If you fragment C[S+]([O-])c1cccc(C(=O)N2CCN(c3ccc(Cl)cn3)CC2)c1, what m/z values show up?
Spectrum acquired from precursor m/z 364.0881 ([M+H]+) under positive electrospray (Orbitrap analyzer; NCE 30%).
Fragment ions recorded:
- 149.0057=2 <C8H5OS+>
- 151.0213=6 <C8H7OS+>
- 151.9928=8
- 155.0371=3 <C7H8ClN2+>
- 167.0162=100 <C8H7O2S+>
- 195.0350=7
- 196.0638=4 <C9H11ClN3+>
- 349.0648=16 <C16H16ClN3O2S+>
- 364.0880=9 <C17H19ClN3O2S+>
